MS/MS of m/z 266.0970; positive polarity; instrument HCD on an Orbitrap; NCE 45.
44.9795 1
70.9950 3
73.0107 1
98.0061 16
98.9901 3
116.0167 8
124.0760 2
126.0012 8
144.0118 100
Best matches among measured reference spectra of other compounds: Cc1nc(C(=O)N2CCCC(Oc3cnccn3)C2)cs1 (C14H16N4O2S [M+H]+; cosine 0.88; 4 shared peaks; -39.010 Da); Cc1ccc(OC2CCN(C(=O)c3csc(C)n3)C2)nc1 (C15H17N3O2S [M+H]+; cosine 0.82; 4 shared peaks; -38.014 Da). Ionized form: [M+H]+. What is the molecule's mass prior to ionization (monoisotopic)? 265.0885. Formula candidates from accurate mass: C9H16FN3O3S (+0.3 ppm), C12H15N3O2S (+4.6 ppm), C8H15N3O7 (-4.8 ppm); 13 CHNOPSFCl formulas within 5 ppm. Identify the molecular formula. C12H15N3O2S. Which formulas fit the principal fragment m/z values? 126.0012 C5H4NOS+; 98.0061 C4H4NS+. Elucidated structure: Cc1cc(C(=O)N2CCC3(CNC(=O)C3)C2)ns1.
